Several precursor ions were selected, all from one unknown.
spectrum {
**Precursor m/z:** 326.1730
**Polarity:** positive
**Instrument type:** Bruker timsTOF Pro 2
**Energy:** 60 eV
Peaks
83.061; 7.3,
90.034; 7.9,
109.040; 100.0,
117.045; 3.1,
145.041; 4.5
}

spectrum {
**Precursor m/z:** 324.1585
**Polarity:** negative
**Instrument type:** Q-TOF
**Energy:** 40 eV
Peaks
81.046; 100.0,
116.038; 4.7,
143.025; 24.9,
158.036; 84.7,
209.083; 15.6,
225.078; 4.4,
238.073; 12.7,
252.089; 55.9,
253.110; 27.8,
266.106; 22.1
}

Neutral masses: 325.1657 from 326.1730 as [M+H]+, 325.1658 from 324.1585 as [M-H]-.
FORMULA	C16H19N7O
FRAGMENTS	from the [M-H]- precursor, 81.046 C4H5N2-
SMILES	CCn1nnnc1-c1cccc(NC(=O)c2cc(C)nn2CC)c1
